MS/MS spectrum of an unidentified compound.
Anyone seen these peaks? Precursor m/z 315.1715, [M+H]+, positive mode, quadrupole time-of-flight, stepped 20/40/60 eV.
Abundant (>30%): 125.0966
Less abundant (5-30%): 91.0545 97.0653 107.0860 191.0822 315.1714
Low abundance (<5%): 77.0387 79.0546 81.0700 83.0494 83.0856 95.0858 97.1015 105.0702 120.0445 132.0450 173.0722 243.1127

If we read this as [M+H]+, the neutral should be 315.1715 - 1.0073 = 314.1642 Da.
Candidate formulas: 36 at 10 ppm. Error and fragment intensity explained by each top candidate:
C18H22N2O3 +3.8 ppm, 99%
C12H23N6O2P +7.0 ppm, 100%
C11H19FN8O2 +8.7 ppm, 99%
Parsimony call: C18H22N2O3 (+3.8 ppm, RDBE 9) beats C12H23N6O2P, which covers the fragments equally but needs more heteroatom kinds.
Consistent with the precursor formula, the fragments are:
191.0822 C10H11N2O2+, loss of C8H12O
125.0966 C8H13O+, loss of C10H10N2O2
107.0860 C8H11+, loss of C10H12N2O3
97.0653 C6H9O+, loss of C12H14N2O2
91.0545 C7H7+, loss of C11H16N2O3
83.0494 C5H7O+, loss of C13H16N2O2
79.0546 C6H7+, loss of C12H16N2O3
Each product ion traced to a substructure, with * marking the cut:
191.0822 *N(C)C(=O)COc1ccccc1C#N
125.0966 *C1C2CCOC2C1(C)C
79.0546 *c1ccccc1*
With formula C18H22N2O3, the structure that explains the spectrum is CN(C(=O)COc1ccccc1C#N)C1C2CCOC2C1(C)C.
